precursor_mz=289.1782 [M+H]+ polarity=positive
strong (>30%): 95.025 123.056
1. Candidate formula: C14H20N6O
2. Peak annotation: 123.056 C6H7N2O+; 95.025 C4H3N2O+
3. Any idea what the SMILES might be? CCn1cc(C(=O)N2CCC(Cn3ccnn3)CC2)cn1
4. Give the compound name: 1-(1-ethyl-1H-pyrazole-4-carbonyl)-4-[(1H-1,2,3-triazol-1-yl)methyl]piperidine
5. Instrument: Bruker timsTOF Pro 2
6. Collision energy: 40 eV
7. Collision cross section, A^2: 167.0
